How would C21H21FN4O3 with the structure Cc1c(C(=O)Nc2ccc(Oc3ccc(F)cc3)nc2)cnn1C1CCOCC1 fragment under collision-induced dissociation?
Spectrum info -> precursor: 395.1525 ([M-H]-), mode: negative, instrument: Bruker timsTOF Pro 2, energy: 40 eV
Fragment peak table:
(81.046,0.31) = C4H5N2-; (109.034,0.18); (165.105,1.00); (166.106,0.83); (204.066,0.29)
Collision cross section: 228.3
